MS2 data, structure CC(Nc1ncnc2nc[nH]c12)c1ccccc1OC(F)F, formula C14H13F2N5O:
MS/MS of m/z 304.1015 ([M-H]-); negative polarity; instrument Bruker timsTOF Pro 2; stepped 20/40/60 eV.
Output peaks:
90.010 3
92.025 7
93.034 3 C6H5O-
106.029 5
107.036 10
117.020 23 C5HN4-
132.031 20 C5H2N5-
133.039 54
134.047 100 C5H4N5-
144.031 31 C6H2N5-
160.063 28 C7H6N5-
221.071 22
236.094 86 C13H10N5-
237.078 8 C13H9N4O-
249.066 7 C13H7N5O-
254.106 19 C13H12N5O-
264.089 57 C14H10N5O-
284.096 7 C14H11FN5O-
304.102 79 C14H12F2N5O-
CCS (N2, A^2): 174.1
